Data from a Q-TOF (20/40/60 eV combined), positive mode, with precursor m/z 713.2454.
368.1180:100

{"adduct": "[2M+Na]+", "formula": "C18H17F2N3O2", "precursor_ion": "C36H34F4N6NaO4+", "fragments": "368.1180 C18H17F2N3NaO2+"}
